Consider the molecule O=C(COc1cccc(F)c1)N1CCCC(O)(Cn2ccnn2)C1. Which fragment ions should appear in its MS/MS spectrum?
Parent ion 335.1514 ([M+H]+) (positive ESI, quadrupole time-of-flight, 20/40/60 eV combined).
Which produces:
220.1139 (1.00) 335.1516 (0.97) 96.0819 (0.79) 95.0304 (0.67) 248.1087 (0.66)
109.0894 (0.62) 125.0409 (0.48) 236.1089 (0.24) 97.0459 (0.24) 108.0819 (0.15)
126.0921 (0.12) 77.0397 (0.10) 97.0659 (0.08) 266.1201 (0.08) 138.0921 (0.08)
80.0504 (0.07) 75.0241 (0.07) 307.1495 (0.06) 94.0662 (0.06) 81.0708 (0.05)
